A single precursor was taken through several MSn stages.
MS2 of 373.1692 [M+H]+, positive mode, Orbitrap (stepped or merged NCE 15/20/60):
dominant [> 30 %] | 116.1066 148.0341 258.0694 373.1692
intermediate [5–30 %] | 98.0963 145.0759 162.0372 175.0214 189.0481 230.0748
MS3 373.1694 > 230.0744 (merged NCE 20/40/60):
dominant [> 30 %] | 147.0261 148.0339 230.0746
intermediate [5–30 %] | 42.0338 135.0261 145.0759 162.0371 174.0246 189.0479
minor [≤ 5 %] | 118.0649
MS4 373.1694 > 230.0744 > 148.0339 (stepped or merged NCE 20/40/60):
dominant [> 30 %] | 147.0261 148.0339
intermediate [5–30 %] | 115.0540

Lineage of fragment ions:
C19H25N4O2S+ -(C7H13NO2)-> C12H12N3S+
1. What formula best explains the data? C19H24N4O2S
2. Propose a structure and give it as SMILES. Cc1cccc(C(c2sc3nc(C)nn3c2O)N2CC(C)OC(C)C2)c1
